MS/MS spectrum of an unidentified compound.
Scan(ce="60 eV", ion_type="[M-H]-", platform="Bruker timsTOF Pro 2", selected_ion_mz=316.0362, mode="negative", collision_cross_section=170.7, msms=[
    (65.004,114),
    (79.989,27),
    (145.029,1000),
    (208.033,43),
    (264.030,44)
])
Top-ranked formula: C14H11ClF3NO2
Structure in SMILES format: CC(NC(=O)c1ccc(Cl)o1)c1ccc(C(F)(F)F)cc1
